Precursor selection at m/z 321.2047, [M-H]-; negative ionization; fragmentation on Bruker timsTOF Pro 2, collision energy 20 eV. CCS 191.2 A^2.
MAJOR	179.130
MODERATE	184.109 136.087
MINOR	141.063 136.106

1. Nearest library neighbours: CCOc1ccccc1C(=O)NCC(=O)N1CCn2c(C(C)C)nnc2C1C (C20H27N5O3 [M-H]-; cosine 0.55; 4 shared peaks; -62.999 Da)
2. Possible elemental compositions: C15H26N6O2 (+0.8 ppm), C12H27FN6O3 (-2.8 ppm), C10H27ClN10 (+3.4 ppm), C14H30N2O6 (+4.9 ppm), C12H30N6O2S (-9.7 ppm); 18 CHNOPSFCl formulas within 10 ppm
3. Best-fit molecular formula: C15H26N6O2
4. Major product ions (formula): 184.109 C8H14N3O2-; 179.130 C9H15N4-; 136.087 C7H10N3-
5. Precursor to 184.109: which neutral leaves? C7H11N3
6. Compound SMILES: CC(NC(=O)N1CCn2c(C(C)C)nnc2C1C)C(=O)N(C)C
